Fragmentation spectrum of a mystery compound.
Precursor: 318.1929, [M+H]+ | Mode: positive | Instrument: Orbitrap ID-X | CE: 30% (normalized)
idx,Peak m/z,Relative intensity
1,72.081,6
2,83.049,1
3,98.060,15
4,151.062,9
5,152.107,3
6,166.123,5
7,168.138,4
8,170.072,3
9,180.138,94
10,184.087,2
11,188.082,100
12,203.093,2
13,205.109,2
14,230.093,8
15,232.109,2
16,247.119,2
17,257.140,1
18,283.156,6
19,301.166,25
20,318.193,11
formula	C16H23N5O2
groups	amide, piperidine, pyrrolidine
smiles	NC(=O)c1nccnc1N1CCC(CC(=O)N2CCCC2)CC1
